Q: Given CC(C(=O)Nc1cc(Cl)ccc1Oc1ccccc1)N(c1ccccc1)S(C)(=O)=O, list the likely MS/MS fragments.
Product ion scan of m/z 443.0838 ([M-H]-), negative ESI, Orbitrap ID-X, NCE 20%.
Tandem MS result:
strong (>30%): 78.985 [CH3O2S-] 218.038 [C12H9ClNO-] 224.039 [C10H10NO3S-] 365.108 [C21H18ClN2O2-]
medium (5-30%): 93.001 160.077 349.044 363.092 [C21H16ClN2O2-] 443.087
